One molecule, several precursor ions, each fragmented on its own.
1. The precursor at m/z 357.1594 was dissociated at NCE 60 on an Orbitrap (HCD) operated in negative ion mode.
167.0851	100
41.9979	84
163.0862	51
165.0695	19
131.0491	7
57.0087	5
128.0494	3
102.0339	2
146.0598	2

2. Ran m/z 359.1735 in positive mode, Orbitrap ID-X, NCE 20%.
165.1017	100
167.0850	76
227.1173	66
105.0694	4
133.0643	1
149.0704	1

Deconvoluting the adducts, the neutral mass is 358.1667 from 357.1594 as [M-H]-, 358.1662 from 359.1735 as [M+H]+.
{"formula": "C23H22N2O2", "fragments": "from the [M+H]+ precursor, 227.1173 C14H15N2O+; 167.0850 C13H11+; 165.1017 C9H13N2O+; 105.0694 C8H9+", "class": "Diphenylmethanes", "smiles": "O=C(CCc1ccccc1)NNC(=O)C(c1ccccc1)c1ccccc1"}
